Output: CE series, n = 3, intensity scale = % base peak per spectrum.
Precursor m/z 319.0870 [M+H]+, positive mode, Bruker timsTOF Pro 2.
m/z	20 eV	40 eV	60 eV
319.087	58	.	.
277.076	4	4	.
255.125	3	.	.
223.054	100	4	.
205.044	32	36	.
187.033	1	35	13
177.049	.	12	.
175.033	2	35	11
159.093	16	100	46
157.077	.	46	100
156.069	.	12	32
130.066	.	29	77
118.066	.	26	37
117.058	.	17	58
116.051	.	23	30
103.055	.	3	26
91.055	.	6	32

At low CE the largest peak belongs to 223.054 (C10H11N2O2S+); by high CE, 157.077 (C10H9N2+) is largest.
1. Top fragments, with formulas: 223.054 C10H11N2O2S+, 205.044 C10H9N2OS+, 187.033 C10H7N2S+, 177.049 C9H9N2S+, 175.033 C9H7N2S+, 159.093 C10H11N2+, 157.077 C10H9N2+, 91.055 C7H7+
2. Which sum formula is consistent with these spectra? C14H14N4O3S
3. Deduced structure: Cc1nc(CS(=O)(=O)c2nccn2-c2ccccc2C)no1
4. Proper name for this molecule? 5-methyl-3-({[1-(2-methylphenyl)-1H-imidazol-2-yl]sulfonyl}methyl)-1,2,4-oxadiazole
